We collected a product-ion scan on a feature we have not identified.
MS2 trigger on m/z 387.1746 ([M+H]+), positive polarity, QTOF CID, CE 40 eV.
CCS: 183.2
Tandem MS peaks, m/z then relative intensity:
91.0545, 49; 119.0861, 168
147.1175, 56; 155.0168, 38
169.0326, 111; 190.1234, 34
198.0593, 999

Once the [M+H]+ adduct is accounted for, M = 387.1746 - 1.0073 = 386.1673 Da.
100 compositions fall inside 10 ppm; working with C21H26N2O3S (+2.4 ppm; RDBE 10).
Assign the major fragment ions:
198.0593 C9H12NO2S+, loss of C12H15NO
190.1234 C12H16NO+, loss of C9H11NO2S
169.0326 C8H9O2S+, loss of C13H18N2O
155.0168 C7H7O2S+, loss of C14H20N2O
147.1175 C11H15+, loss of C10H12N2O3S
119.0861 C9H11+, loss of C12H16N2O3S
91.0545 C7H7+, loss of C14H20N2O3S; benzyl/tropylium
Bond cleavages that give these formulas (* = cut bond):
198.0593 *N1CCS(=O)(=O)c2ccccc2C1
190.1234 *C(=O)NC(C)Cc1ccc(C)cc1C
147.1175 *C(C)Cc1ccc(C)cc1C
119.0861 *Cc1ccc(C)cc1C
Assigned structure Cc1ccc(CC(C)NC(=O)N2CCS(=O)(=O)c3ccccc3C2)c(C)c1; molecular formula C21H26N2O3S.
